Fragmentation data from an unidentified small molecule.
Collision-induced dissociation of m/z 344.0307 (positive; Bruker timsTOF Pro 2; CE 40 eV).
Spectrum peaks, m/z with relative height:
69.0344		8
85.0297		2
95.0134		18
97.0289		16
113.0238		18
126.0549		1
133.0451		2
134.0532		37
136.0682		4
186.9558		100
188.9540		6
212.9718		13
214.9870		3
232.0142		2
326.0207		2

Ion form [M+H]+; neutral M computed as 344.0307 - 1.0073 = 343.0234.
Elemental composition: C14H15BrFNO3, +4.3 ppm, RDBE 7.
Main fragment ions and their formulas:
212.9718 C9H7BrF+, loss of C5H9NO3
186.9558 C7H5BrF+, loss of C7H11NO3
134.0532 C9H7F+, loss of C5H9BrNO3
113.0238 C5H5O3+, loss of C9H11BrFN
97.0289 C5H5O2+, loss of C9H11BrFNO
Bond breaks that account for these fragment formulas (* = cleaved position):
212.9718 *CCCc1ccc(Br)cc1F
186.9558 *Cc1ccc(Br)cc1F
134.0532 *CCCc1ccc(*)cc1F
113.0238 *C(=O)C1(C(=O)O)CC1
This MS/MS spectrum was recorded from O=C(O)C1(C(=O)NCCCc2ccc(Br)cc2F)CC1, which has the formula C14H15BrFNO3.
